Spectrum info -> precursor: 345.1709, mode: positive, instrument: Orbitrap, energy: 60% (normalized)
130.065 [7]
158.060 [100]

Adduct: [M+H]+
Formula: C21H20N4O
Fragments: 158.060 C10H8NO+, 130.065 C9H8N+
Diagnostic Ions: 130.065 = indolylmethyl (quinolinium)
Rdbe: 14
Smiles: Cn1cc(C(=O)N2CCCC2c2nc3ccccc3[nH]2)c2ccccc21
